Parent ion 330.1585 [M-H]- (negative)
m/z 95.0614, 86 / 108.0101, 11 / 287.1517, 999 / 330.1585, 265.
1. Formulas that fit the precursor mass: C16H21N5O3 (+4.0 ppm), C11H19F2N9O (-6.9 ppm), C15H26ClF4N (-9.7 ppm); 35 CHNOPSFCl formulas within 10 ppm
2. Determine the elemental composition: C16H21N5O3
3. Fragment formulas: 95.0614 C5H7N2-
4. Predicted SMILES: CCc1nccn1C1CCCN(C(=O)Cn2ccc(=O)[nH]c2=O)C1
5. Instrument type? Bruker timsTOF Pro 2
6. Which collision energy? 20 eV
7. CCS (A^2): 177.3
